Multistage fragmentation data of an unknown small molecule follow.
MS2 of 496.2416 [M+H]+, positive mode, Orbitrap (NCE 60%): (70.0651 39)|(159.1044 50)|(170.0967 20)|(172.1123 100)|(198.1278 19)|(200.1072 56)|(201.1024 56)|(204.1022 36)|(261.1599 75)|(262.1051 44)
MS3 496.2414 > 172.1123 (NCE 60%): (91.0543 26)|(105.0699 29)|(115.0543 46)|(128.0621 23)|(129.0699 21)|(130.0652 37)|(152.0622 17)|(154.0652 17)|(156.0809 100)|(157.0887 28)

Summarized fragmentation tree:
C25H33F3N3O4+ -(C13H19F3N2O4)-> C12H14N+
- Predicted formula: C25H32F3N3O4
- Ontology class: Organoheterocyclic compounds > Indoles and derivatives > Indolecarboxylic acids and derivatives
- Name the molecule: Silodosin
- Can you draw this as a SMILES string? CC(Cc1cc2c(c(C(N)=O)c1)N(CCCO)CC2)NCCOc1ccccc1OCC(F)(F)F
